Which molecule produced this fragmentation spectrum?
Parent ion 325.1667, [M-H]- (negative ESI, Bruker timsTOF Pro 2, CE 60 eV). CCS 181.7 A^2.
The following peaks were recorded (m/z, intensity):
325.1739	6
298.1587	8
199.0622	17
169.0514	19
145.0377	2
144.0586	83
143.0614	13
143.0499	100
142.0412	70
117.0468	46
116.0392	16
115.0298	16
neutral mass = 326.1743
fragments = 298.1587 C17H20N3O2-; 144.0586 C8H6N3-; 142.0412 C8H4N3-
formula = C18H22N4O2
rdbe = 10
smiles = Nc1ncnc2cc(C(=O)N3CCOCC4(CCCC4)C3)ccc12
